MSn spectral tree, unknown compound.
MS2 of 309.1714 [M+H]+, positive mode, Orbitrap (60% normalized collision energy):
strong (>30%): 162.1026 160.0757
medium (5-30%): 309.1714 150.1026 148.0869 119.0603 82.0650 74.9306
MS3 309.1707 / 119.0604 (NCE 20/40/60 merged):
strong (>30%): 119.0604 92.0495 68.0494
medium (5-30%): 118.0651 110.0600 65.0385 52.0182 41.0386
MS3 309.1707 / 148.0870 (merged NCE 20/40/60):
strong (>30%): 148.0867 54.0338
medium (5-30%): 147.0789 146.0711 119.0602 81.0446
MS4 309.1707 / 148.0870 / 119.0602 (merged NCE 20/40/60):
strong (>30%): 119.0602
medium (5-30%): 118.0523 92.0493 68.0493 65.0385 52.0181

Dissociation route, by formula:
C18H21N4O+, minus C11H14N2O gives C7H7N2+
C18H21N4O+, minus C10H11NO gives C8H10N3+, minus CH3N gives C7H7N2+
Formula: C18H20N4O
Give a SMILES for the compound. O=c1cccc2n1CC1CC2CN(c2ccnc(C3CC3)n2)C1
